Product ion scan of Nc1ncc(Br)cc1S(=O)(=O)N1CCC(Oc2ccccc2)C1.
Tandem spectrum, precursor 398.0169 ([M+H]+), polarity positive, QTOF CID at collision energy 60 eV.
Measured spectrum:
92.038 999
170.956 799
143.945 384
155.945 171
94.054 109
171.963 101
188.967 94
116.935 93
144.953 84
110.048 67
70.066 53
158.956 45
187.959 39
172.972 28
92.934 25
186.950 23
95.050 23
145.065 23
169.948 21
